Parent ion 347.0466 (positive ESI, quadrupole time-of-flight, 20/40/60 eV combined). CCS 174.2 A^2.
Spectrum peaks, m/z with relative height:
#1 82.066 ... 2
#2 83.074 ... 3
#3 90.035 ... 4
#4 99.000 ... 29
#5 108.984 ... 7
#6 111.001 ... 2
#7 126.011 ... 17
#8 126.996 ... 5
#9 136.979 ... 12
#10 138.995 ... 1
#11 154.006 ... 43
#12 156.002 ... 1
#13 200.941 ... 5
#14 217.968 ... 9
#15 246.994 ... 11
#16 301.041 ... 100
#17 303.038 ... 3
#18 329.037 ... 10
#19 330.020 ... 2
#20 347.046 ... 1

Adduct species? [M+H]+. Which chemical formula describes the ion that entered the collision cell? C13H16ClN2O5S+. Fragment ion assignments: 329.037 C13H14ClN2O4S+; 301.041 C12H14ClN2O3S+; 246.994 C8H8ClN2O3S+; 217.968 C7H5ClNO3S+; 154.006 C7H5ClNO+; 136.979 C7H2ClO+; 126.011 C6H5ClN+; 108.984 C6H2Cl+. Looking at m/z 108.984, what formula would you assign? C6H2Cl+. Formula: C13H15ClN2O5S. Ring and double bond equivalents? 7. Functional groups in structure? carboxylic acid; amide; sulfonamide; benzene ring; piperidine; aryl chloride. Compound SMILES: NC(=O)c1cc(Cl)cc(S(=O)(=O)N2CCCC(C(=O)O)C2)c1.
